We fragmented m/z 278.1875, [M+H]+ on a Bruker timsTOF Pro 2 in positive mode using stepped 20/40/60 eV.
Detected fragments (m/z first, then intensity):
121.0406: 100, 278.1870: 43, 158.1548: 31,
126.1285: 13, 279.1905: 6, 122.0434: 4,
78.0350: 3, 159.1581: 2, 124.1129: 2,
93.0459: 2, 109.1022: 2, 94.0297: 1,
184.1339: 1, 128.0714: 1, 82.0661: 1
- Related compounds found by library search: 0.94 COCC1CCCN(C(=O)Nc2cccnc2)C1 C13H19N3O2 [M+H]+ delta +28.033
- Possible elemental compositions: C15H23N3O2 (+4.3 ppm), C12H27N3O2S (-7.8 ppm), C8H20FN9O (+9.9 ppm); 9 CHNOPSFCl formulas within 10 ppm
- Based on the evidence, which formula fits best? C15H23N3O2
- Identify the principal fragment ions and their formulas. 158.1548 C9H20NO+, 126.1285 C8H16N+, 121.0406 C6H5N2O+
- Putative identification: 2-(methoxymethyl)-2-propyl-N-(pyridin-3-yl)pyrrolidine-1-carboxamide
- Report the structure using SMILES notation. CCCC1(COC)CCCN1C(=O)Nc1cccnc1
